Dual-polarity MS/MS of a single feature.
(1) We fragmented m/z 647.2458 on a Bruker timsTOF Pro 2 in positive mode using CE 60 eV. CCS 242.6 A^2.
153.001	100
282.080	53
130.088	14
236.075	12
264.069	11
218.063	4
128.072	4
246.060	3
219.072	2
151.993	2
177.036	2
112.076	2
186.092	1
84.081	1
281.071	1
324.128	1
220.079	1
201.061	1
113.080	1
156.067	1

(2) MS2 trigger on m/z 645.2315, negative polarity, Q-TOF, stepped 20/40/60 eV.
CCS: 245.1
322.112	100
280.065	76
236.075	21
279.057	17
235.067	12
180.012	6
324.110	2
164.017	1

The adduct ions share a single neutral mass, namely 323.1193 from 647.2458 as [2M+H]+; 323.1194 from 645.2315 as [2M-H]-.
Which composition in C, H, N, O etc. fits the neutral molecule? C16H21NO4S
Which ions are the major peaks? from the [2M+H]+ precursor, 282.080 C13H16NO4S+, 264.069 C13H14NO3S+, 236.075 C12H14NO2S+, 153.001 C7H5O2S+, 130.088 C6H12NO2+
Resolved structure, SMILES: CC(C)S(=O)c1ccc(C(=O)N2CCC(C)(C(=O)O)C2)cc1
